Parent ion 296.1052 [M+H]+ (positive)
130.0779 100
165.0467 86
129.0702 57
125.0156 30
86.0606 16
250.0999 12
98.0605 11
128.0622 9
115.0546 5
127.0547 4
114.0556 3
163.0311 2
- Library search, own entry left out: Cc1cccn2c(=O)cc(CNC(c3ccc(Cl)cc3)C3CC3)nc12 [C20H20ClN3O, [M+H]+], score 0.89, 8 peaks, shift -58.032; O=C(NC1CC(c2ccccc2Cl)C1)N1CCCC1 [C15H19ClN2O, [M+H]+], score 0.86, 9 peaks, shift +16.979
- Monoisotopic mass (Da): 295.0975
- Which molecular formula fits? C15H18ClNO3
- Give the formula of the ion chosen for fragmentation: C15H19ClNO3+
- Peak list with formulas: 165.0467 C10H10Cl+; 130.0779 C10H10+; 129.0702 C10H9+; 125.0156 C7H6Cl+; 86.0606 C4H8NO+
- Proposed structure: O=C(O)CCCC(=O)N1CCCC1c1cccc(Cl)c1
- Instrument: Bruker timsTOF Pro 2
- Collision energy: 40 eV
- Collision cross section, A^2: 167.1
